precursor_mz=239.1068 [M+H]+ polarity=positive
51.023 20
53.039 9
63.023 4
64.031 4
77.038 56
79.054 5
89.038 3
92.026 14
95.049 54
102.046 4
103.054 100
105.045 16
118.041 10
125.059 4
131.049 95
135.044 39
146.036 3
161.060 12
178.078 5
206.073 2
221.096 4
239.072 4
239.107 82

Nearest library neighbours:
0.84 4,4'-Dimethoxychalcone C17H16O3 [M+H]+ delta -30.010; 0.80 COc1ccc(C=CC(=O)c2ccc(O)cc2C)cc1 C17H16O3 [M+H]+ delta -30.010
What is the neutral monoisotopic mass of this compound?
238.0994
MolecularFormula:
C16H14O2
Total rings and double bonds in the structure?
10
Substructure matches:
ketone, methoxy, benzene ring
Translate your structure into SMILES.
COc1ccc(C(=O)C=Cc2ccccc2)cc1
Identify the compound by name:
4'-Methoxychalcone
Instrument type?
Orbitrap ID-X, MSn scans merged into one pseudo-MS2
Which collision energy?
stepped or merged NCE 20/30/40/60
